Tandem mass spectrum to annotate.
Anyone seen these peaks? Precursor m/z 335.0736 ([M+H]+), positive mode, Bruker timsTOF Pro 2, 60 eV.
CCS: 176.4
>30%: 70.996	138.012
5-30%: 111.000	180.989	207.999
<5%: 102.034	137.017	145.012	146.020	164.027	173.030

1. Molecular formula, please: C15H15ClN4OS
2. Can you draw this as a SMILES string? Cc1nc(CN(C)Cc2csc(-c3ccc(Cl)cc3)n2)no1
